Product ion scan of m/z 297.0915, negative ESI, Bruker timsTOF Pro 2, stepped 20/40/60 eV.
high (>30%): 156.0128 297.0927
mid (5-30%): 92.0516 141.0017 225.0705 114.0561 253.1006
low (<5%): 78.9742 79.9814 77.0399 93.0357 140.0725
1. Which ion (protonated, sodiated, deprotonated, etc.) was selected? [M-H]-
2. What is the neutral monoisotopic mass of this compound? 298.0987
3. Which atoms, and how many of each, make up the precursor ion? C13H17N2O4S-
4. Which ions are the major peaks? 156.0128 C6H6NO2S-; 141.0017 C6H5O2S-; 92.0516 C6H6N-
5. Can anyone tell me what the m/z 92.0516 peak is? C6H6N-
6. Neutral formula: C13H18N2O4S
7. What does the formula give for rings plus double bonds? 6
8. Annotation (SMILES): O=C(O)C1CCCN1CCNS(=O)(=O)c1ccccc1
